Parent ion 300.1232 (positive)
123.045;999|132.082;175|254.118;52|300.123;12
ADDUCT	[M+H]+
CANDIDATE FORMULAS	C17H17NO4 (+0.6 ppm), C9H21N3O6S (+2.7 ppm), C11H18N5O3P (+4.0 ppm); 33 CHNOPSFCl formulas within 10 ppm
FORMULA	C17H17NO4
SMILES	CCc1occc1C(=O)N1CCc2ccccc2C1C(=O)O
INSTRUMENT	Bruker timsTOF Pro 2
COLLISION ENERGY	20 eV
CCS	165.6
